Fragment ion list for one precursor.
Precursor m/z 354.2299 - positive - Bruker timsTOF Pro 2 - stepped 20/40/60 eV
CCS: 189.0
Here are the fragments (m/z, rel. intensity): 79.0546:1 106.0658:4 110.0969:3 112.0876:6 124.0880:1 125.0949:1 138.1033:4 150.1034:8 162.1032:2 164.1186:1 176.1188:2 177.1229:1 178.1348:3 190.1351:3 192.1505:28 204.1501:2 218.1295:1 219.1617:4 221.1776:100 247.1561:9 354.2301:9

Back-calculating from [M+H]+, 354.2299 - 1.0073 yields a neutral mass of 353.2226 Da.
Candidates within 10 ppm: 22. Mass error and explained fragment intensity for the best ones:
C17H28FN5O2 -0.2 ppm, 100%
C20H27N5O +3.0 ppm, 99%
C17H31N5OS -6.5 ppm, 99%
Equal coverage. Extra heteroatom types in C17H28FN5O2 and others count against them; C20H27N5O stands (+3.0 ppm, RDBE 10).
Main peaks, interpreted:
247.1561 C13H19N4O+, loss of C7H9N
221.1776 C12H21N4+, loss of C8H7NO
219.1617 C12H19N4+, loss of C8H9NO
192.1505 C11H18N3+, loss of C9H10N2O
190.1351 C11H16N3+, loss of C9H12N2O
150.1034 C8H12N3+, loss of C12H16N2O
138.1033 C7H12N3+, loss of C13H16N2O
112.0876 C5H10N3+, loss of C15H18N2O
106.0658 C7H8N+, loss of C13H20N4O
Fragment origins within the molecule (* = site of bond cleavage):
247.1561 *C(=O)N1CC(c2nc(C(C)C)n[nH]2)C(C2CC2)C1
221.1776 *N1CC(c2nc(C(C)C)n[nH]2)C(C2CC2)C1
219.1617 *N1CC(c2nc(C(C)C)n[nH]2)C(C2CC2)C1
138.1033 *CC(*)c1nc(C(C)C)n[nH]1
Conclusion: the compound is CC(C)c1n[nH]c(C2CN(C(=O)c3[nH]ccc3C3CC3)CC2C2CC2)n1, formula C20H27N5O.
